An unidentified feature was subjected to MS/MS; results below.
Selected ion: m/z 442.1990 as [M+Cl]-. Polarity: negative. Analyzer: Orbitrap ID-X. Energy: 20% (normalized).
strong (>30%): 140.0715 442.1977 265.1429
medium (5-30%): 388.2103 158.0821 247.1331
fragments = 265.1429 C15H21O4-, 247.1331 C15H19O3-, 158.0821 C7H12NO3-, 140.0715 C7H10NO2-
formula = C22H33NO6
class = Organoheterocyclic compounds / Naphthofurans
np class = Terpenoids; Sesquiterpenoids
smiles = CC(=O)NC(C(=O)OC1CCC(C)(C)C2CC=C3C(=O)OCC3(O)C12C)C(C)C
name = Berkedrimane B
reported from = Penicillium solitum
